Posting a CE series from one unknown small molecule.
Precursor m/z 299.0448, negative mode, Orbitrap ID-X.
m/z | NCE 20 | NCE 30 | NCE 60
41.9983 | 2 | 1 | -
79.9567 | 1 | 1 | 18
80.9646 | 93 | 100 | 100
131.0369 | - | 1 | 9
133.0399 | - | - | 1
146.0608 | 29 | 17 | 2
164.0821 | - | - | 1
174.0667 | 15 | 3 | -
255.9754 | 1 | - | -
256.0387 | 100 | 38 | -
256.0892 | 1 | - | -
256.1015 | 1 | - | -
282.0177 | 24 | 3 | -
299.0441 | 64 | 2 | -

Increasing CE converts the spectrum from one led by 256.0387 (C9H10N3O4S-) to one led by 80.9646 (HO3S-).
{"adduct": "[M-H]-", "formula": "C10H12N4O5S", "class": "Organoheterocyclic compounds > Indoles and derivatives", "smiles": "CN1c2cc(O)c(N=NC(N)=O)cc2CC1S(=O)(=O)O", "name": "Carbazochrome sulfonic acid"}
